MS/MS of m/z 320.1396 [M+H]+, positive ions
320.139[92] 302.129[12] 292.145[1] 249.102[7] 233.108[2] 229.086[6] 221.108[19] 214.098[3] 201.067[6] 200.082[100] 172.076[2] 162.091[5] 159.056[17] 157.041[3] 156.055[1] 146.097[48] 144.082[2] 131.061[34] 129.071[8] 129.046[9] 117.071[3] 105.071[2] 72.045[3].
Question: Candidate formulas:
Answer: C19H17N3O2 (+0.8 ppm), C10H24Cl2FN5O (-5.9 ppm), C15H23ClFNO3 (-8.5 ppm), C11H18FN5O5 (+9.8 ppm); 44 CHNOPSFCl formulas within 10 ppm
Question: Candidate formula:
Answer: C19H17N3O2
Question: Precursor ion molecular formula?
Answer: C19H18N3O2+
Question: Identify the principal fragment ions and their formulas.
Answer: 302.129 C19H16N3O+, 200.082 C11H10N3O+, 159.056 C9H7N2O+, 146.097 C10H12N+, 131.061 C8H7N2+
Question: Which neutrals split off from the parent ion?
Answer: H2O (water) to 302.129
Question: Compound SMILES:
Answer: O=C(c1cnc2ccccc2n1)N1CCOC(c2ccccc2)C1
Question: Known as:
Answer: 2-(2-phenylmorpholine-4-carbonyl)quinoxaline
Question: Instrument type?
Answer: Bruker timsTOF Pro 2
Question: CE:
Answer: 20 eV
Question: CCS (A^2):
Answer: 175.4
